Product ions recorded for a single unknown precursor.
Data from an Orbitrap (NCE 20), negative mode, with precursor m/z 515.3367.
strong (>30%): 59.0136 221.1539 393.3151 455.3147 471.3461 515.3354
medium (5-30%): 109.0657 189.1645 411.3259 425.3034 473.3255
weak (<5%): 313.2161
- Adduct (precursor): [M-H]-
- Suggest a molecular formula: C31H48O6
- Which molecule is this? fusidic acid
- Which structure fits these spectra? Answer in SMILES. C(CCC(C(=O)O)=C1C(OC(C)=O)CC2(C)C1CC(O)C1C3(C)CCC(O)C(C)C3CCC12C)=C(C)C
